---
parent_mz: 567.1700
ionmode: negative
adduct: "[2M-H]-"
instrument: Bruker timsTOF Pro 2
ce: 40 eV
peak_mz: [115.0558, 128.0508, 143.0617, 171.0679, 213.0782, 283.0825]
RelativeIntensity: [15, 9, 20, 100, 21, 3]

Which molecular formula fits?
C12H11F3N4O
State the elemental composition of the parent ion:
C24H21F6N8O2-
Structural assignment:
c1cccc(C=Cc2nnnn2CC(O)C(F)(F)F)c1
